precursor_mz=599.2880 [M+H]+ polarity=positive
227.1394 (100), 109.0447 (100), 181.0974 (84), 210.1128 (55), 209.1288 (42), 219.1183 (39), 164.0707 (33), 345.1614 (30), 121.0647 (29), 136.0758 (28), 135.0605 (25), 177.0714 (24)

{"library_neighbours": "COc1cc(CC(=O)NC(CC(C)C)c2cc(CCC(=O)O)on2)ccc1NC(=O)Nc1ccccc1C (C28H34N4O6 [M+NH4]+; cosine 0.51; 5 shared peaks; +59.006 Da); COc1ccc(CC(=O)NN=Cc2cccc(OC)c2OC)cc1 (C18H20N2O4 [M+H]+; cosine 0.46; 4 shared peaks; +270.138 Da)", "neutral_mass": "598.2803", "candidate_formulas": "C31H39FN4O7 (+0.7 ppm), C21H48FN4O10PS (-0.9 ppm), C32H40F2N4O3S (+3.0 ppm), C27H48Cl2N2O8 (+3.3 ppm), C29H44ClF5N2OS (+4.0 ppm); 260 CHNOPSFCl formulas within 5 ppm", "formula": "C31H39FN4O7", "precursor_ion": "C31H40FN4O7+", "fragments": "345.1614 C19H22FN2O3+; 227.1394 C11H19N2O3+; 219.1183 C14H16FO+; 210.1128 C11H16NO3+; 209.1288 C11H17N2O2+; 181.0974 C9H13N2O2+; 164.0707 C9H10NO2+; 109.0447 C7H6F+", "diagnostic_ions": "109.0447 = fluorobenzyl", "rdbe": "14", "class": "Carboxylic acid derivatives", "smiles": "CCOC(=O)C=CC(CC1CCNC1=O)NC(=O)C(CC(=O)C(NC(=O)c1cc(C)on1)C(C)C)Cc1ccc(F)cc1", "name": "Rupintrivir", "instrument": "Orbitrap ID-X", "collision_energy": "merged NCE 20/30/60"}
